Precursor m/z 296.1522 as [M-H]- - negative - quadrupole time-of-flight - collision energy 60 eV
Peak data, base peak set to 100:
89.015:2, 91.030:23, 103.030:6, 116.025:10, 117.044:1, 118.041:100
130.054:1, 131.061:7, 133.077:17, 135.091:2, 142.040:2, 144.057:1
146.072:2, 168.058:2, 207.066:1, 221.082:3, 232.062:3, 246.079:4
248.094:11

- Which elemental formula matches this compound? C16H19N5O
- Connectivity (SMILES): c1(C#N)ccc(N2CC(OC)CC2c2nc(C)c(C)[nH]2)cn1
